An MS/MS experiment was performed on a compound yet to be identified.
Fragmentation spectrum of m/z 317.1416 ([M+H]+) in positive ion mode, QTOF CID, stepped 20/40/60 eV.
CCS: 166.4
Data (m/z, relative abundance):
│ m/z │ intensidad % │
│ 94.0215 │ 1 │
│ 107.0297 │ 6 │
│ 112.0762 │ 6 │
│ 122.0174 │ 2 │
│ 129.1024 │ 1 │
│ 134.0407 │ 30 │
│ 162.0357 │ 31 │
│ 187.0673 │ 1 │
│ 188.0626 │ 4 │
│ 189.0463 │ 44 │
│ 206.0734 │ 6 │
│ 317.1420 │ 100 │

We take [M+H]+, so the intact neutral weighs 317.1416 - 1.0073 = 316.1343 Da.
Got 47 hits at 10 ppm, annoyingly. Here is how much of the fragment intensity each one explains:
C16H17FN4O2 +2.4 ppm, 100%
C9H25N4O4PS +2.9 ppm, 99%
C9H14F2N10O +7.3 ppm, 100%
C11H20N6O3S +8.1 ppm, 99%
Fragment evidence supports C16H17FN4O2 and C9H14F2N10O equally; accepted formula C16H17FN4O2 at +2.4 ppm with RDBE 10.
Diagnostic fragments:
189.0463 C10H6FN2O+, loss of C6H12N2O
162.0357 C9H5FNO+, loss of C7H13N3O
134.0407 C8H5FN+, loss of C8H13N3O2
112.0762 C6H10NO+, loss of C10H8FN3O
107.0297 C7H4F+, loss of C9H14N4O2
Substructure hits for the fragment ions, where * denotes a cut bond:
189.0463 *C(=O)c1cc(F)ccc1-n1ccnc1
112.0762 *C1CCC(=O)NC1C
Hence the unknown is CC1NC(=O)CCC1NC(=O)c1cc(F)ccc1-n1ccnc1, corresponding to C16H17FN4O2.
